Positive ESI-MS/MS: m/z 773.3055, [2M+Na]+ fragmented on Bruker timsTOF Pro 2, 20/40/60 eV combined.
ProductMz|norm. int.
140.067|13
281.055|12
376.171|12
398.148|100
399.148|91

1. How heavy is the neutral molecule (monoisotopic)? 375.1592
2. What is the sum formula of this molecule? C17H24F3N3OS
3. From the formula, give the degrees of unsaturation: 6
4. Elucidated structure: CN(Cc1nc(C(F)(F)F)cs1)C(=O)NC1CCCC12CCCCC2
5. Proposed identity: 3-methyl-1-{spiro[4.5]decan-1-yl}-3-{[4-(trifluoromethyl)-1,3-thiazol-2-yl]methyl}urea
